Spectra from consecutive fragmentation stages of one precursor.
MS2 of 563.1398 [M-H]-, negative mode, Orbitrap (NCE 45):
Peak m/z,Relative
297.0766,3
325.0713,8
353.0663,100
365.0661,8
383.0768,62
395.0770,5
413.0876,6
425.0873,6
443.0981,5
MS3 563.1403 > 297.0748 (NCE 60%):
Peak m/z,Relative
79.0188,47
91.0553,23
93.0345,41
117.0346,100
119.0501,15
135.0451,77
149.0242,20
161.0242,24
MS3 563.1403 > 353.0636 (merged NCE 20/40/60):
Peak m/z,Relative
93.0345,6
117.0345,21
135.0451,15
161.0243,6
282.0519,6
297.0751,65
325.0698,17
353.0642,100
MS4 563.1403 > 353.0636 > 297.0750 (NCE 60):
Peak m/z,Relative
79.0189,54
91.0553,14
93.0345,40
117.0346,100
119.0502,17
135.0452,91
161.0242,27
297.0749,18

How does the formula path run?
C26H27O14- -(C9H14O9)-> C17H13O5-
Elemental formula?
C26H28O14
Ontology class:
Phenylpropanoids and polyketides > Flavonoids > Flavonoid glycosides
Identify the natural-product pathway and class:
Shikimates and Phenylpropanoids / Flavonoids / Flavones
Deduced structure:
O=c1cc(-c2ccc(O)cc2)oc2c(C3OC(CO)C(O)C(O)C3O)c(O)c(C3OCC(O)C(O)C3O)c(O)c12
What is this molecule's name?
Vicenin-1
What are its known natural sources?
Passiflora incarnata, Vicia faba, Vitex polygama, Trigonella foenum-graecum and 36 more
